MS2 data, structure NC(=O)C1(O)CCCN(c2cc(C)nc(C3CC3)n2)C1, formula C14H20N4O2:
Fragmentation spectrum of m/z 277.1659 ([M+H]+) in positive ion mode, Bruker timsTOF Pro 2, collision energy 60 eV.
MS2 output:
tall (over 30%): 124.0769 133.0771 162.1031 176.1190 232.1452. medium (5 to 30%): 68.0502 83.0603 92.0501 96.0810 109.0767 135.0932 148.0865 149.1068 150.1035 174.1023 204.1509.
Ion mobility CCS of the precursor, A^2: 163.6
